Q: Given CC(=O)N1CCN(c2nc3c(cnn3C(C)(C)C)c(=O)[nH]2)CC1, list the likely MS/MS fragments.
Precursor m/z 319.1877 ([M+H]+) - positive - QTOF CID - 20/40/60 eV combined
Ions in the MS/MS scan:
strong (>30%): 263.1255 [C11H15N6O2+] 221.1150 [C9H13N6O+] 178.0731 [C7H8N5O+]
medium (5-30%): 319.1873 [C15H23N6O2+] 204.0887 [C9H10N5O+] 161.0464 [C7H5N4O+] 135.0310 [C5H3N4O+]
weak (<5%): 245.1150 [C11H13N6O+] 162.0781 [C7H8N5+] 152.0568 134.0359 122.0722 112.0763 [C6H10NO+] 110.0355 86.0600 [C4H8NO+] 70.0655 [C4H8N+]
Ion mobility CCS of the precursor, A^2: 180.8
